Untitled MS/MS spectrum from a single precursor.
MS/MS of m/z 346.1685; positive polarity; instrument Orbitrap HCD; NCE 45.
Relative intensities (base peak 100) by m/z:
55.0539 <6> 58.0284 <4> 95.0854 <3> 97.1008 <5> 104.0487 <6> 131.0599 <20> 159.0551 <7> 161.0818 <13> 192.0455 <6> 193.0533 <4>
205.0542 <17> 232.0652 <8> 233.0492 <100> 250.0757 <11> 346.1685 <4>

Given [M+H]+, one obtains M = 346.1685 - 1.0073 = 345.1612 Da.
23 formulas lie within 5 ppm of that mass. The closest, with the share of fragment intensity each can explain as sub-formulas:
C16H25ClFN3O2 -2.1 ppm, 78%
C17H23N5OS -3.2 ppm, 100%
C17H29ClNO2P -3.5 ppm, 81%
C18H29Cl2NO -4.0 ppm, 78%
m/z 161.0818: C8H9N4+ (C17H23N5OS); unassigned (C17H29ClNO2P).
Selected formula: C17H23N5OS (error -3.2 ppm, RDBE 9).
Fragment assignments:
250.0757 C10H12N5OS+, loss of C7H12
233.0492 C10H9N4OS+, loss of C7H15N
232.0652 C10H10N5S+, loss of C7H14O
205.0542 C9H9N4S+, loss of C8H15NO
161.0818 C8H9N4+, loss of C9H15NOS
Give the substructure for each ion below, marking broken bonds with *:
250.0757 *NC(=O)CSc1nnc(-c2ccccc2)n1N
233.0492 *C(=O)CSc1nnc(-c2ccccc2)n1N
205.0542 *CSc1nnc(-c2ccccc2)n1N
161.0818 *c1nnc(-c2ccccc2)n1N
Confirmed: CC1CCCCC1NC(=O)CSc1nnc(-c2ccccc2)n1N (C17H23N5OS).
